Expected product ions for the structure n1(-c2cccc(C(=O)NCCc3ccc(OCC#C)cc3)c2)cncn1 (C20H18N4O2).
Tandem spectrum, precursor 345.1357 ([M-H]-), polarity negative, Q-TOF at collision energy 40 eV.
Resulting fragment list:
#m/z (Th)	rel_int	Annotation
68.026	36	C2H2N3-
106.043	76
116.040	5
117.046	18
117.053	4
130.053	2
144.057	19	C8H6N3-
144.075	3
145.066	23	C10H9O-
145.071	4
160.049	3
172.052	100
187.061	6	C9H7N4O-
318.124	11
Ion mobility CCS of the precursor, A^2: 193.2
